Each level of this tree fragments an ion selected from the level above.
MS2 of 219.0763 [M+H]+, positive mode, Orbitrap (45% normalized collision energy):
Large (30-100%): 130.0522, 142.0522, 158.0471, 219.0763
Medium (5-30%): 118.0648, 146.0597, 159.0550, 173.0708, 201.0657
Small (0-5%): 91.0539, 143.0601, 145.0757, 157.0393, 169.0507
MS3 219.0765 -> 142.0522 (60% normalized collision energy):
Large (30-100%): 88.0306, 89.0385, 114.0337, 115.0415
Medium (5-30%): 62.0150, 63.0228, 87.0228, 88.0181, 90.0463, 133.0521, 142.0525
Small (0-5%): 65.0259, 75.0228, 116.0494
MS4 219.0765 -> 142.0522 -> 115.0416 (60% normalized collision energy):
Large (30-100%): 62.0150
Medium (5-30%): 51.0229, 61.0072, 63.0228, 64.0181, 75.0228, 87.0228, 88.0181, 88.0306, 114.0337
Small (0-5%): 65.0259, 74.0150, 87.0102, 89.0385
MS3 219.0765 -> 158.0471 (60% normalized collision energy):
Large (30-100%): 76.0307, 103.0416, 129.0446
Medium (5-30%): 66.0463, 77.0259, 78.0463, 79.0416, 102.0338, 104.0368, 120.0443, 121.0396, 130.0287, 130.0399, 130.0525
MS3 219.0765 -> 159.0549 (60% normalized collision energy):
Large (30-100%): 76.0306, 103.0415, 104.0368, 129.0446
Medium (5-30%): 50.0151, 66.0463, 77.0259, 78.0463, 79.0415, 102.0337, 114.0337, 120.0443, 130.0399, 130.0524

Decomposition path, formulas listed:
C11H11N2O3+ -(C2H5O3)-> C9H6N2+ -(CHN)-> C8H5N+
C11H11N2O3+ -(C2H5O2)-> C9H6N2O+
C11H11N2O3+ -(C2H4O2)-> C9H7N2O+
MolecularFormula: C11H10N2O3. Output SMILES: COc1ccc(-n2ccc(C(=O)O)n2)cc1. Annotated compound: 1-(4-methoxyphenyl)-1H-pyrazole-3-carboxylic acid.
